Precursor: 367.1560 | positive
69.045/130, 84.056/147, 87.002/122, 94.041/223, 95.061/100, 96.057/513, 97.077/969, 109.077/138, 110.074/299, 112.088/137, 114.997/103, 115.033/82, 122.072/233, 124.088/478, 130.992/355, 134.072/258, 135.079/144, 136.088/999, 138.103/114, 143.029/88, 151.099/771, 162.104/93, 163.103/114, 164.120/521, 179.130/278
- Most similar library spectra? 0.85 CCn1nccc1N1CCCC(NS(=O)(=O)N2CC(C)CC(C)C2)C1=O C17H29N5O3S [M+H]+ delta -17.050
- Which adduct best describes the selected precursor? [M+H]+
- What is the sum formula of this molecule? C15H22N6O3S
- Which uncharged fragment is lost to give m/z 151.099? C8H12N2O3S
- Translate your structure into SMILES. CCn1cncc1S(=O)(=O)NC1CCCN(c2ccnn2CC)C1=O
- Which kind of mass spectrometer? Bruker timsTOF Pro 2
- Collision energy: 60 eV
- Collision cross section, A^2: 184.6
